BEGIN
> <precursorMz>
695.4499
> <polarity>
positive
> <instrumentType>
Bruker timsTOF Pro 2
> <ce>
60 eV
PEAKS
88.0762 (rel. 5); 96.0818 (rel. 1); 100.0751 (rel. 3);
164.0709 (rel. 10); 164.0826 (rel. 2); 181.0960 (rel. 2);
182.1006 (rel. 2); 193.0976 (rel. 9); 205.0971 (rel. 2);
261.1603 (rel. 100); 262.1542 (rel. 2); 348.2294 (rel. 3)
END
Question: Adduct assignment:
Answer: [2M+H]+
Question: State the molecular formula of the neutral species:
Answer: C19H29N3O3
Question: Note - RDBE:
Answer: 7
Question: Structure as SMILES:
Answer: CC(C)c1cc(C(=O)N2CCC(C)(N3CCOCC3)CC2)cc(O)n1
Question: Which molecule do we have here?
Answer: 4-[4-methyl-4-(morpholin-4-yl)piperidine-1-carbonyl]-6-(propan-2-yl)pyridin-2-ol
